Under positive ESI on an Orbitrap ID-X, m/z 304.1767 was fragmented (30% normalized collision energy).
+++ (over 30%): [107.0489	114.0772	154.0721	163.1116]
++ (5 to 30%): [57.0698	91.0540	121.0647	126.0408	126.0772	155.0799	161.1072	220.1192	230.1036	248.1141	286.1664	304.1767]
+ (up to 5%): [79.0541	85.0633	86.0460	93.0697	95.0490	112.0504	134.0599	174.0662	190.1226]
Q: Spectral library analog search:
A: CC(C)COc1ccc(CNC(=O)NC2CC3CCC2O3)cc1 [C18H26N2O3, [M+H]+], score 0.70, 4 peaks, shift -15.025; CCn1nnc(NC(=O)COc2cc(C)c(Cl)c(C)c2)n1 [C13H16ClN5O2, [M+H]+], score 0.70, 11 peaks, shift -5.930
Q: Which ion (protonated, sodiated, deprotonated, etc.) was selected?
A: [M+H]+
Q: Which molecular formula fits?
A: C15H21N5O2
Q: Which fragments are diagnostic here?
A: 57.0698 = butyl cation
Q: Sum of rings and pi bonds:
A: 8
Q: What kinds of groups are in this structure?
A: amide, benzene ring
Q: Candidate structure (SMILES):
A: CCC(C)c1ccc(OCC(=O)Nc2nnn(CC)n2)cc1
